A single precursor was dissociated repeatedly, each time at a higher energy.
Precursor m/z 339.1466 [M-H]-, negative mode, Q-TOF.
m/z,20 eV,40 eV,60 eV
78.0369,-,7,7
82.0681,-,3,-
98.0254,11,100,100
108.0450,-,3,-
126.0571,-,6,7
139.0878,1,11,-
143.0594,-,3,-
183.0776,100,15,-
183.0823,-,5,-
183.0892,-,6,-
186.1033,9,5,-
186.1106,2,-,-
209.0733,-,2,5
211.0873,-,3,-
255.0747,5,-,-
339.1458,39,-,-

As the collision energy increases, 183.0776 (C8H11N2O3-) gives way to 98.0254 (C4H4NO2-) as the dominant ion.
fragments: 183.0776 C8H11N2O3-; 139.0878 C7H11N2O-; 98.0254 C4H4NO2-
formula: C18H20N4O3
smiles: CC(C(=O)N(C)Cc1cc(-c2ccccc2)[nH]n1)N1C(=O)CCC1=O
